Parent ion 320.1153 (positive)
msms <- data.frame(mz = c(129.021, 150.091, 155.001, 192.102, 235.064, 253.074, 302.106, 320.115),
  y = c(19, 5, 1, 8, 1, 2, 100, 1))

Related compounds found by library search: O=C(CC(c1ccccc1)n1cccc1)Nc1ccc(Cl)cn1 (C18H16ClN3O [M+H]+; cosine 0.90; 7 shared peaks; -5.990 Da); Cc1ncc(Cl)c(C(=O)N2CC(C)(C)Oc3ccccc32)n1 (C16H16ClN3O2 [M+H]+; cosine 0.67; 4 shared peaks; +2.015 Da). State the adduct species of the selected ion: [M+H]+. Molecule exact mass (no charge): 319.1088. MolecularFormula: C16H18ClN3O2. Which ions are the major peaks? 302.106 C16H17ClN3O+; 192.102 C11H14NO2+; 129.021 C5H6ClN2+. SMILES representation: O=C(CC1(n2cccc2)CCOCC1)Nc1ccc(Cl)cn1. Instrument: Orbitrap ID-X. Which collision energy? NCE 20.
